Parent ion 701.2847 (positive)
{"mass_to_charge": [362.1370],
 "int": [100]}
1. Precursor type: [2M+Na]+
2. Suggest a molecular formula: C20H21NO4
3. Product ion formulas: 362.1370 C20H21NNaO4+
4. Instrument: Bruker timsTOF Pro 2
5. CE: 20/40/60 eV combined
6. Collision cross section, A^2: 258.3
